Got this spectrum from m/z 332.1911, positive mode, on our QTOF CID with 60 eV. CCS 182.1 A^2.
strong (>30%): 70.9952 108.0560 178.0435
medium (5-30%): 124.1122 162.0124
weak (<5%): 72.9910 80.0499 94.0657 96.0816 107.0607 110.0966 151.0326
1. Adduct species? [M+H]+
2. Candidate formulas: C17H25N5S (+2.3 ppm), C16H29NO4S (+6.3 ppm), C14H29N5S2 (-7.9 ppm); 22 CHNOPSFCl formulas within 10 ppm
3. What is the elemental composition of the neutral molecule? C17H25N5S
4. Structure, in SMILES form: Cn1cc(-c2nc(CN3CCC4(CCCN(C)C4)C3)cs2)cn1
